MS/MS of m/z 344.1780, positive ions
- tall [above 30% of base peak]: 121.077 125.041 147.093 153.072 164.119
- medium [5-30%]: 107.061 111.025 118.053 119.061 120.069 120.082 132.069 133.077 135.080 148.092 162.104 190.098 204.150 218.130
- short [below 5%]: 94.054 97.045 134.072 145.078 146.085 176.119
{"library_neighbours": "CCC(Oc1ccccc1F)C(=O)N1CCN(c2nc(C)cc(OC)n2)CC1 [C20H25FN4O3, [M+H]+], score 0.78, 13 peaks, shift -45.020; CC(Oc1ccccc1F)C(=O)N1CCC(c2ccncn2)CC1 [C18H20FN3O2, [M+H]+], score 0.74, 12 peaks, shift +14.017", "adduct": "[M+H]+", "candidate_formulas": "C19H22FN3O2 (+3.3 ppm), C13H24F3N3O4 (-3.4 ppm), C16H26ClF4N (+5.1 ppm), C16H26FN3O2S (-6.6 ppm), C18H30ClNOS (-8.6 ppm); 43 CHNOPSFCl formulas within 10 ppm", "formula": "C19H22FN3O2", "fragments": "153.072 C9H10FO+; 135.080 C9H11O+; 134.072 C7H8N3+; 125.041 C7H6FO+; 111.025 C6H4FO+; 97.045 C6H6F+", "rdbe": "10", "smiles": "CCC(Oc1ccccc1F)C(=O)N1CCC(c2ccncn2)CC1", "instrument": "Bruker timsTOF Pro 2", "collision_energy": "40 eV", "ccs": "180.4"}
